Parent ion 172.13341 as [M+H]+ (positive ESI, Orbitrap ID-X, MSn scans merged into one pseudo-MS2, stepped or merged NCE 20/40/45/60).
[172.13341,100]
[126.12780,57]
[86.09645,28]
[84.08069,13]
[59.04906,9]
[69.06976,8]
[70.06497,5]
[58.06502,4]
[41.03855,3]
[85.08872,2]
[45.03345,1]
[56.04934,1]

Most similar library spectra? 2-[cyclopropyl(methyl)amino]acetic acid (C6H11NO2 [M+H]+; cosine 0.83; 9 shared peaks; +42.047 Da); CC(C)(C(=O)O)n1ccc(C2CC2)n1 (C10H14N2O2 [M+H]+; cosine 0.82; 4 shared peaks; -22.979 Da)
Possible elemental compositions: C9H17NO2 (+1.2 ppm)
Chemical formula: C9H17NO2
For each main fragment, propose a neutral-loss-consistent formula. 126.12780 C8H16N+, 86.09645 C5H12N+, 84.08069 C5H10N+
Class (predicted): Carboxylic acids and derivatives
Structure, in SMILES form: CC(C)(C(=O)O)N1CCCCC1
